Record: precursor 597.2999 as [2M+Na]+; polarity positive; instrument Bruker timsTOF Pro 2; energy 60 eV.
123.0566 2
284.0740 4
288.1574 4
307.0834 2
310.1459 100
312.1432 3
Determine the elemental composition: C14H25NO3S. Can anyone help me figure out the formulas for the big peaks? 310.1459 C14H25NNaO3S+.
